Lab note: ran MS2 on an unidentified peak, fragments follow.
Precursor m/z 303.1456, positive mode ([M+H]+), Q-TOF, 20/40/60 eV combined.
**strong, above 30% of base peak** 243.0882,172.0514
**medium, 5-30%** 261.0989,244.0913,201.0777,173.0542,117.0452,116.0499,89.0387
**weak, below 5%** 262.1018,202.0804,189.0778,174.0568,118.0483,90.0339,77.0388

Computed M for [M+H]+: 303.1456 - 1.0073 = 302.1383
Accurate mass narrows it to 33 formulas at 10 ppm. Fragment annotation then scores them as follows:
C8H24ClN6O2P -1.2 ppm, 82%
C15H18N4O3 +1.4 ppm, 90%
C13H23N2O4P -4.0 ppm, 81%
C11H22F3N2O2P +4.1 ppm, 82%
C14H23ClN2O3 -4.6 ppm, 78%
Since C15H18N4O3 explains more fragment intensity than any rival, it was chosen (+1.4 ppm, RDBE 9).
Key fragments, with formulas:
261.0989 C12H13N4O3+, loss of propene (C3H6)
243.0882 C12H11N4O2+, loss of C3H8O
201.0777 C10H9N4O+, loss of C5H10O2
172.0514 C9H6N3O+, loss of C6H13NO2
Fragments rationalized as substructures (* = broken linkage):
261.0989 *OC(=O)CCNC(=O)c1cnn(-c2ccccc2)n1
243.0882 *C(=O)CCNC(=O)c1cnn(-c2ccccc2)n1
201.0777 *CNC(=O)c1cnn(-c2ccccc2)n1
172.0514 *C(=O)c1cnn(-c2ccccc2)n1
Formula C15H18N4O3 - structure CC(C)OC(=O)CCNC(=O)c1cnn(-c2ccccc2)n1.
